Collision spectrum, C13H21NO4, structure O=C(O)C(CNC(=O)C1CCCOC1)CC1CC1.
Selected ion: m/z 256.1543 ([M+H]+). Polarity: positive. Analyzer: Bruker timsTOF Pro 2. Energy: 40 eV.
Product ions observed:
```text
65.039 <7>
67.055 <45>
77.038 <7>
79.054 <63>
81.070 <100>
85.065 <96>
95.048 <3>
97.065 <5>
98.061 <3>
98.097 <20>
108.081 <8>
109.065 <31>
113.060 <32>
126.091 <63>
144.102 <9>
```
